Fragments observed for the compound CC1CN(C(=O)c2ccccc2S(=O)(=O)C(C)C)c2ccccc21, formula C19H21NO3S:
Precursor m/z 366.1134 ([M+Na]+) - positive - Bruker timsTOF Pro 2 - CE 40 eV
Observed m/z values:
190.976 (100), 168.998 (78), 366.114 (27), 121.028 (12), 155.084 (11), 128.052 (9), 233.124 (3), 81.070 (2), 107.076 (2)
